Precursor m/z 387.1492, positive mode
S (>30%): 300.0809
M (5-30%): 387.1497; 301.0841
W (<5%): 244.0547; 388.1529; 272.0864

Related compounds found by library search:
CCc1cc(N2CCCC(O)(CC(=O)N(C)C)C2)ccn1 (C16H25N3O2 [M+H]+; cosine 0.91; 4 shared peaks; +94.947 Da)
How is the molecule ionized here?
[M+H]+
Assigned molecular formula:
C19H22N4O3S
Identify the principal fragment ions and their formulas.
300.0809 C15H14N3O2S+
Structure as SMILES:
COc1ccc2c(C)cc3nnc(SC(C)C(=O)N4CCOCC4)n3c2c1
Which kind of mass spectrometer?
Bruker timsTOF Pro 2
CE:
20 eV
CCS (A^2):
186.5
